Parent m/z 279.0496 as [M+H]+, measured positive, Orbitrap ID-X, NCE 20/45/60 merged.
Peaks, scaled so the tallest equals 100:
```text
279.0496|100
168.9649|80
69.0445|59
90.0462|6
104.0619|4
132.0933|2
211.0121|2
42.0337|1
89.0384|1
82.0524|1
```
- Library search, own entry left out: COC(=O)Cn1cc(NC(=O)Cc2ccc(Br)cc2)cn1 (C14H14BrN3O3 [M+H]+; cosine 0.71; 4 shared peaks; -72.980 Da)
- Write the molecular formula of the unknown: C13H15BrN2
- PRECURSOR_FORMULA: C13H16BrN2+
- Translate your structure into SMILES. C(CCCn1ccnc1)c1ccc(Br)cc1
- Common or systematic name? Heme Oxygenase-1-IN-1
